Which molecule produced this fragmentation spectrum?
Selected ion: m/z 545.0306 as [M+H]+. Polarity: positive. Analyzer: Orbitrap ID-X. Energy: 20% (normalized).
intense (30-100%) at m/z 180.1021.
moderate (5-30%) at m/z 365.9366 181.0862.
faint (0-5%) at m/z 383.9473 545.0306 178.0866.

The [M+H]+ assignment implies a neutral mass of 545.0306 - 1.0073 = 544.0233 Da.
formula_candidates=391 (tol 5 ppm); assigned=C23H17Cl2F3N2O4S; error=-0.9 ppm; rdbe=14
Identify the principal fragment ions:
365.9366 C13H5Cl2F3NO2S+, loss of C10H13NO2
180.1021 C10H14NO2+, loss of C13H4Cl2F3NO2S
Parts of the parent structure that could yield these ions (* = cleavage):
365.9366 *C(=O)c1c(Sc2c(Cl)cccc2Cl)cc(C(F)(F)F)[nH]c1=O
180.1021 *N1Cc2cc(OC)c(OC)cc2C1
Best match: COc1cc2c(cc1OC)CN(C(=O)c1c(Sc3c(Cl)cccc3Cl)cc(C(F)(F)F)[nH]c1=O)C2 [C23H17Cl2F3N2O4S]
